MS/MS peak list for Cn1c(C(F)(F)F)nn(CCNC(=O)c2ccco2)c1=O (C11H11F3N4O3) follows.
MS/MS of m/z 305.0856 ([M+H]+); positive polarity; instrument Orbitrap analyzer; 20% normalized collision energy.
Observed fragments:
S (above 30% of base peak): 138.0547 [C7H8NO2+] / 194.0534 [C6H7F3N3O+] / 237.0593 [C7H8F3N4O2+] / 305.0859 [C11H12F3N4O3+]
M (5-30%): 95.0125 [C5H3O2+] / 155.0270 / 287.0754 [C11H10F3N4O2+]
